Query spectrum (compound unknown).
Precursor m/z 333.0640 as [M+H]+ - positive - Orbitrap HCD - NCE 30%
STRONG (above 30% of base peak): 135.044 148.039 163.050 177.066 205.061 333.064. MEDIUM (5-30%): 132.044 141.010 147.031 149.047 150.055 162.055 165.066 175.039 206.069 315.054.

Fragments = 205.061 C10H9N2O3+; 177.066 C9H9N2O2+; 163.050 C8H7N2O2+; 148.039 C8H6NO2+; 135.044 C8H7O2+
Formula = C16H13ClN2O4
Groups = amide, benzene ring, aryl chloride
Smiles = O=C(COc1cccc(Cl)c1)NN=Cc1ccc2c(c1)OCO2
